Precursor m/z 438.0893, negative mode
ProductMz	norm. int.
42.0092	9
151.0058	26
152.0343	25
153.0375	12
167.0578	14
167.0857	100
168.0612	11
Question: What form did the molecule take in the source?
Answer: [M+Cl]-
Question: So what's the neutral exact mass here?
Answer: 403.1200
Question: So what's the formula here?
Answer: C22H18ClN5O
Question: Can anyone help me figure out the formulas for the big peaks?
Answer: 167.0857 C13H11-
Question: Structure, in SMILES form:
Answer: O=C(NCc1nnnn1-c1ccc(Cl)cc1)C(c1ccccc1)c1ccccc1
Question: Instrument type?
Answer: Orbitrap ID-X
Question: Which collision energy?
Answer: NCE 60%
